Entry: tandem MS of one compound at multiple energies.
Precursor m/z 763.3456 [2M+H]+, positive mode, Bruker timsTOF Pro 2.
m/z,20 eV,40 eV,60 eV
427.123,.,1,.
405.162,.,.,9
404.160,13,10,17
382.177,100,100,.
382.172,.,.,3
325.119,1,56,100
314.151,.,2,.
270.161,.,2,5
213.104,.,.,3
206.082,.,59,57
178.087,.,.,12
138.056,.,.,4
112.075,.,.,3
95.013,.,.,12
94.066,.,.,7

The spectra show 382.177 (C21H24N3O4+) as the strongest signal at low energy, with 325.119 (C18H17N2O4+) taking its place at high energy.
fragments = 382.177 C21H24N3O4+, 325.119 C18H17N2O4+, 206.082 C11H12NO3+, 178.087 C10H12NO2+, 95.013 C5H3O2+
formula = C21H23N3O4
smiles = C1CC1NC(=O)c1cccc(NC(=O)C2CCCN(C(=O)c3ccco3)C2)c1
